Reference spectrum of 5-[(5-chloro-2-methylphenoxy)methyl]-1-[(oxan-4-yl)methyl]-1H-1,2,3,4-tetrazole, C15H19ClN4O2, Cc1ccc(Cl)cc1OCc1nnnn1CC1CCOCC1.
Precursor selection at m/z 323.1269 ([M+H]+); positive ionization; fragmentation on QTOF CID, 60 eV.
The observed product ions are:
(69.071 19), (77.039 15), (79.055 36), (81.071 41), (85.052 12), (89.039 21), (90.048 7), (91.055 9), (99.001 11), (99.081 45), (125.016 100), (155.027 16)
CCS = 179.1
